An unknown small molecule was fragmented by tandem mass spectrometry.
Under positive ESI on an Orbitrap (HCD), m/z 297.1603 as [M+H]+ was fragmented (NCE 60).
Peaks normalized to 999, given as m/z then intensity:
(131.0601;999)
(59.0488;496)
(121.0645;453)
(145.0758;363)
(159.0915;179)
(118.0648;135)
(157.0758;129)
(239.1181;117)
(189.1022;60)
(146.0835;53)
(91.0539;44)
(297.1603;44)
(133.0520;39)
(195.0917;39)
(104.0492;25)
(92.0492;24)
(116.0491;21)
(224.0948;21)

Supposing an [M+H]+ ion, M works out to 297.1603 - 1.0073 = 296.1530 Da.
Even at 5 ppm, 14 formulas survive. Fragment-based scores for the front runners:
C11H20N8S -0.5 ppm, 62%
C18H20N2O2 +1.8 ppm, 100%
C15H21FN2O3 -2.0 ppm, 95%
C13H21ClN6 +4.7 ppm, 65%
Result: C18H20N2O2 explains the most MS/MS signal at +1.8 ppm, RDBE 10.
Fragment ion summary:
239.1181 C15H15N2O+, loss of C3H6O
159.0915 C10H11N2+, loss of C8H10O2
157.0758 C10H9N2+, loss of C8H12O2
145.0758 C9H9N2+, loss of C9H12O2
131.0601 C8H7N2+, loss of C10H14O2
121.0645 C8H9O+, loss of C10H12N2O; methoxybenzyl
59.0488 C3H7O+, loss of C15H14N2O
Portions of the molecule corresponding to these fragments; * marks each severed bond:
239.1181 *n1c(Cc2ccc(OC)cc2)nc2ccccc21
159.0915 *CCn1c(C*)nc2ccccc21
157.0758 *CCn1c(C*)nc2ccccc21
121.0645 *Cc1ccc(OC)cc1
In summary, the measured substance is COCCn1c(Cc2ccc(OC)cc2)nc2ccccc21, of composition C18H20N2O2.
